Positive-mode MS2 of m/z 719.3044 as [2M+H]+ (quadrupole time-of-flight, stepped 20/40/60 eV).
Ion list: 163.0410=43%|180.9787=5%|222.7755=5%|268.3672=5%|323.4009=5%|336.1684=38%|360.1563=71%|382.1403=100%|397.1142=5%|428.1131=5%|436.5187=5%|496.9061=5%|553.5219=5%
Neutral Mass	359.1481
Formula	C18H21N3O5
Fragments	360.1563 C18H22N3O5+
Smiles	C(c1nc(C)no1)C1(O)CCCN(C(=O)c2ccc3c(c2)OCCO3)C1
